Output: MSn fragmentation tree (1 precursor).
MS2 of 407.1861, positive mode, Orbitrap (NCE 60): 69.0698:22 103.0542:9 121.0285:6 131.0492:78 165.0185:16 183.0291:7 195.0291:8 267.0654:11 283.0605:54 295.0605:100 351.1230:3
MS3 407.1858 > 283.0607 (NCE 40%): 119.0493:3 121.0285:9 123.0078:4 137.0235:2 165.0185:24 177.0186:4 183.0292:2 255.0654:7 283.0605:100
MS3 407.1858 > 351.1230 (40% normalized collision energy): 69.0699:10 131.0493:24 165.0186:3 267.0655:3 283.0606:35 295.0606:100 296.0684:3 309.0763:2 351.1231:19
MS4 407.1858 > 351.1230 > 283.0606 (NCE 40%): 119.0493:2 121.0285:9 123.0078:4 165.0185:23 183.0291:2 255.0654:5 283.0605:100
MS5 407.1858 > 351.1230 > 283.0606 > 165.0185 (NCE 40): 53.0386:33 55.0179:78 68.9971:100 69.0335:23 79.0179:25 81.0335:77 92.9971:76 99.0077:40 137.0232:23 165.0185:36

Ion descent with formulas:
C25H27O5+ -(C9H16)-> C16H11O5+
C25H27O5+ -(C4H8)-> C21H19O5+ -(C5H8)-> C16H11O5+
Question: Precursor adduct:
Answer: [M+H]+
Question: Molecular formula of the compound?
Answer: C25H26O5
Question: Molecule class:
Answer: Isoflav-2-enes
Question: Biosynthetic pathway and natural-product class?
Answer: Shikimates and Phenylpropanoids; Isoflavonoids
Question: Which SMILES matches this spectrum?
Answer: CC(C)=CCc1cc(-c2coc3c(CC=C(C)C)c(O)cc(O)c3c2=O)ccc1O
Question: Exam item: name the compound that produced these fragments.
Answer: isolupalbigenin
